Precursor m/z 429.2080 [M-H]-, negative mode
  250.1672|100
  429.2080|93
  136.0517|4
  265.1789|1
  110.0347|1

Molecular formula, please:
C21H30N6O2S
SMILES:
CCN1CCN(C2CCN(C(=O)Nc3nnc(Cc4cccc(OC)c4)s3)C2)CC1
Instrument:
Bruker timsTOF Pro 2
CE:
stepped 20/40/60 eV
Collision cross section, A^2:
284.7
